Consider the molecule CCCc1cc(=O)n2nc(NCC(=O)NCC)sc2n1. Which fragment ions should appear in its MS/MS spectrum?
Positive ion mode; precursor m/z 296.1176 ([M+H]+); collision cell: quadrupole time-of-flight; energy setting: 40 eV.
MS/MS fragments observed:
productMz:223.065, i:100; productMz:137.059, i:13; productMz:194.039, i:7; productMz:108.032, i:7; productMz:225.062, i:6; productMz:150.066, i:5; productMz:194.026, i:4; productMz:155.003, i:4;
productMz:83.037, i:3; productMz:109.064, i:2
